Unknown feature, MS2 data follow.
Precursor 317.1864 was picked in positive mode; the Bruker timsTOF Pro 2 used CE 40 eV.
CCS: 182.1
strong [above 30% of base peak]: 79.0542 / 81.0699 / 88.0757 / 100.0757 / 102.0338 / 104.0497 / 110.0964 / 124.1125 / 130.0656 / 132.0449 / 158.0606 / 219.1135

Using [M+H]+, the arithmetic 317.1864 - 1.0073 gives 316.1791 Da for M.
Accurate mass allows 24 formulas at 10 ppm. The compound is C18H24N2O3 (+1.4 ppm, 8 rings plus double bonds).
Proposed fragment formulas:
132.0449 C8H6NO+, loss of C10H19NO2
130.0656 C9H8N+, loss of C9H17NO3
110.0964 C7H12N+, loss of C11H13NO3
102.0338 C7H4N+, loss of C11H21NO3
81.0699 C6H9+, loss of C12H16N2O3
Fragment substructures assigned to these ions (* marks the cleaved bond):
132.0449 *COc1ccc(C#N)cc1
102.0338 *c1ccc(C#N)cc1
81.0699 *CC1(C*)CCC1
Identified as N#Cc1ccc(OCC(O)CN2CCOCC3(CCC3)C2)cc1 (molecular formula C18H24N2O3).
